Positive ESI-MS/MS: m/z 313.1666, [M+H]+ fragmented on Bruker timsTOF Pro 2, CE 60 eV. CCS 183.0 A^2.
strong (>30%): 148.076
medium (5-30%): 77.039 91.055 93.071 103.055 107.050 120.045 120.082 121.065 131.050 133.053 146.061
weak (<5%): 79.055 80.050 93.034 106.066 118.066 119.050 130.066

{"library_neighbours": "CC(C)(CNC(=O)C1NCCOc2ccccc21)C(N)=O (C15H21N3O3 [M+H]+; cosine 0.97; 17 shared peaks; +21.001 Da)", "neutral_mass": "312.1586", "formula": "C17H20N4O2", "diagnostic_ions": "91.055 = benzyl/tropylium; 77.039 = phenyl", "smiles": "O=C(Nc1cnn(CC2CC2)c1)C1NCCOc2ccccc21"}
